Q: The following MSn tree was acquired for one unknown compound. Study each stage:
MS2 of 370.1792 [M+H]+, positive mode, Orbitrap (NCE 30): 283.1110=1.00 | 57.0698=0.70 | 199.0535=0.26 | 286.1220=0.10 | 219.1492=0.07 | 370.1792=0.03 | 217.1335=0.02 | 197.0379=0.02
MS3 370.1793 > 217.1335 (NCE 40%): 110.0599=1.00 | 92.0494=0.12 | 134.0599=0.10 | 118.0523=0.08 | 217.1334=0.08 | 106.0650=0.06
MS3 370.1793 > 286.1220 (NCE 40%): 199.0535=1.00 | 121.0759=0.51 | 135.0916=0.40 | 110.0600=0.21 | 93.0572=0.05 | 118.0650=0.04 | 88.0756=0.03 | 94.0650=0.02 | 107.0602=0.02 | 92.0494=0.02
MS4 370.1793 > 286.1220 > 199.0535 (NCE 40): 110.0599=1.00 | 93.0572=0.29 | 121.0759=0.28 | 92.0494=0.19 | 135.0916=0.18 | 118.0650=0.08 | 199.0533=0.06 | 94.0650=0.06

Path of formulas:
C17H28N3O4S+ -(C4H11NO3S)-> C13H17N2O+
C17H28N3O4S+ -(C5H8O)-> C12H20N3O3S+ -(C4H9NO)-> C8H11N2O2S+
Elemental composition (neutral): C17H27N3O4S. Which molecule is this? 2,2-dimethyl-N-[2-(4-morpholinylsulfonyl)ethyl]-N-(2-pyridinylmethyl)propanamide. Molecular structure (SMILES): CC(C)(C)C(=O)N(CCS(=O)(=O)N1CCOCC1)Cc1ccccn1.
